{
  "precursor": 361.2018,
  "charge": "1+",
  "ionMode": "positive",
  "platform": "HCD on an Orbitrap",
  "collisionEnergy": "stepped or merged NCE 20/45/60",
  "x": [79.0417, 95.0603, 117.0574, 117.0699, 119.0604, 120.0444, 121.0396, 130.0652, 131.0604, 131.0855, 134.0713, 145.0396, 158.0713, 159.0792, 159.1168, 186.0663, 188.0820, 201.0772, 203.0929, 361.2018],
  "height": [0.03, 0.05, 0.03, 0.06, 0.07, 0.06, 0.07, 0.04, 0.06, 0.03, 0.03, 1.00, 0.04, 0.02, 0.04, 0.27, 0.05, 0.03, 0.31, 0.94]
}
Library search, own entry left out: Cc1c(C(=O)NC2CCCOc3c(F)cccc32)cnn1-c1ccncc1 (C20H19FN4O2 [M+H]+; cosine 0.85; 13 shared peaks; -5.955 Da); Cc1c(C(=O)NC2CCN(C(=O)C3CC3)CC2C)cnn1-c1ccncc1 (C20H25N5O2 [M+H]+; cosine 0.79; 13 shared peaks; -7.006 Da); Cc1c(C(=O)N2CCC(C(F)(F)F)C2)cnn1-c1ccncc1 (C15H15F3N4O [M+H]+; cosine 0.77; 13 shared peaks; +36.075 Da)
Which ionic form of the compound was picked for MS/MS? [M+H]+
Which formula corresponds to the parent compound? C22H24N4O
Functional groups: amide; benzene ring; pyridine; pyrazole
Candidate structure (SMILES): Cc1c(C(=O)NC(C)c2ccc3c(c2)CCCC3)cnn1-c1ccncc1
